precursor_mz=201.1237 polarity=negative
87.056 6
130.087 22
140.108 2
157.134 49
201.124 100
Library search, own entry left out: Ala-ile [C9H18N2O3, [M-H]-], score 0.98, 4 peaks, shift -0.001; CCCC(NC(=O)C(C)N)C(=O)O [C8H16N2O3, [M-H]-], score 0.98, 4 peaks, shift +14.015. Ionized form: [M-H]-. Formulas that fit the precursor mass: C9H18N2O3 (-3.8 ppm). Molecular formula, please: C9H18N2O3. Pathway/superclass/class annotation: Amino acids and Peptides > Small peptides > Dipeptides. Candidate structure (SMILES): CC(C)CC(NC(=O)C(C)N)C(=O)O. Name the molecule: l-alanyl-l-leucine. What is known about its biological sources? Streptomyces chrestomyceticus, Panax ginseng. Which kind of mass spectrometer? Orbitrap ID-X. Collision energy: NCE 20.
